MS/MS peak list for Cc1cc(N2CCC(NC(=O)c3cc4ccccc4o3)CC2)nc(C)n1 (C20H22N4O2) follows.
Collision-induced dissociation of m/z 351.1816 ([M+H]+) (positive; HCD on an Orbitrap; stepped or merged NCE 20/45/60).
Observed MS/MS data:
55.054 2
66.034 2
67.054 4
107.060 14
124.087 6
136.087 100
145.028 39
151.086 3
162.102 15
190.134 41
351.181 99
